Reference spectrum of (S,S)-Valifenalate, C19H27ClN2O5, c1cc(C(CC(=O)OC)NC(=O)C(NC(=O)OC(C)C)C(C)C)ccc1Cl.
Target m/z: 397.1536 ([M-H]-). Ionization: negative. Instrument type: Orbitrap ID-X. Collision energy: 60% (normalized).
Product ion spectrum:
141.0665 100
41.9982 99
98.0118 51
73.0292 3
